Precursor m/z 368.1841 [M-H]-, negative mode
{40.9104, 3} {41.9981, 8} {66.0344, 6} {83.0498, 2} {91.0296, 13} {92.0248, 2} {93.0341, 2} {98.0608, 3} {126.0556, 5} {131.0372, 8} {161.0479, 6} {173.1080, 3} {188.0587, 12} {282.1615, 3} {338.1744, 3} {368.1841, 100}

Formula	C18H23N7O2
Fragments	173.1080 C11H13N2-; 126.0556 C6H8NO2-; 66.0344 C4H4N-; 41.9981 CNO-
Smiles	O=C(NCC12CCCC1CN(c1ccc3nnnn3n1)C2)C1=CCOCC1
Instrument	Orbitrap ID-X
Collision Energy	stepped or merged NCE 20/30/60
